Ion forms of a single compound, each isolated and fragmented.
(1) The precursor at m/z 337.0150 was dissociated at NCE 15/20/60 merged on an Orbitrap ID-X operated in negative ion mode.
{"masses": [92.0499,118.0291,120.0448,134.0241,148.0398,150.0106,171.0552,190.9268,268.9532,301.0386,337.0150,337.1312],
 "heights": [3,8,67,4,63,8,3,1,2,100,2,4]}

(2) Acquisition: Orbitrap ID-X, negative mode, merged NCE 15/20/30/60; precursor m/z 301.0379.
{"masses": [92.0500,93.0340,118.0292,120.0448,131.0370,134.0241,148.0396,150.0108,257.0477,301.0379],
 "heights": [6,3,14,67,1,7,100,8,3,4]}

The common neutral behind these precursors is 302.0456 from 337.0150 as [M+Cl]-, 302.0452 from 301.0379 as [M-H]-.
1. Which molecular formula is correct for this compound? C15H11ClN2O3
2. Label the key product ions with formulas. from the [M+Cl]- precursor, 301.0386 C15H10ClN2O3-, 148.0398 C8H6NO2-, 134.0241 C7H4NO2-, 92.0499 C6H6N-
3. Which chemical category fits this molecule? Benzoxazoles
4. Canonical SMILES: O=C(Cn1c(=O)oc2ccccc21)Nc1ccc(Cl)cc1
